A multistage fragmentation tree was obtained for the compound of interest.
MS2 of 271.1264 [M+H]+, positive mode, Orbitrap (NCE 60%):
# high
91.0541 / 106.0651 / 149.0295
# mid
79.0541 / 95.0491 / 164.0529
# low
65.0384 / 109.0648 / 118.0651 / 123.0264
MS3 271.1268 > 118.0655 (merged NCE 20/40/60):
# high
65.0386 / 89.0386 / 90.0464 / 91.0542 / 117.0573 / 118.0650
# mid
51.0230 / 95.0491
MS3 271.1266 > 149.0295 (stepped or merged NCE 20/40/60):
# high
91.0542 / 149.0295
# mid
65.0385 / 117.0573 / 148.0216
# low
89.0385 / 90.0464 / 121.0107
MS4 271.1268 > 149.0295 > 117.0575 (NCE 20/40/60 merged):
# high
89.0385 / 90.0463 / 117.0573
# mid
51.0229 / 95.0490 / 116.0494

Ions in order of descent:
C16H19N2S+ -(C8H11NS)-> C8H8N+
C16H19N2S+ -(C8H12N)-> C8H7NS+ -(S)-> C8H7N+
Suggest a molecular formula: C16H18N2S. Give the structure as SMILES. CSC(=Nc1ccc(C)cc1)Nc1ccc(C)cc1.
